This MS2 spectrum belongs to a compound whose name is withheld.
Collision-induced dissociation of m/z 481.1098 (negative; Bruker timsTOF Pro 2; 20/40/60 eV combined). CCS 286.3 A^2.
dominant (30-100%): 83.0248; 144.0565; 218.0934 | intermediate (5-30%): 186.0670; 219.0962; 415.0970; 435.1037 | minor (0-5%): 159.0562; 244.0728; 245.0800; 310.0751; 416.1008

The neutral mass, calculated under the [M+HCOO]- assumption, is 481.1098 - 44.9982 = 436.1116 Da.
Mass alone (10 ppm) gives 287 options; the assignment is C20H19ClF2N4O3, error +0.5 ppm, RDBE 12.
Going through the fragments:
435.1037 C20H18ClF2N4O3-, loss of formic acid from the adduct (CH2O2)
415.0970 C20H17ClFN4O3-, loss of CH3FO2
218.0934 C11H12N3O2-, loss of C10H8ClF2NO3
186.0670 C10H8N3O-, loss of C11H12ClF2NO4
83.0248 C3H3N2O-, loss of C18H17ClF2N2O4
Hence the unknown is COc1ccccc1C(NC(=O)NC(c1cccc(Cl)c1)C(F)F)c1noc(C)n1, corresponding to C20H19ClF2N4O3.
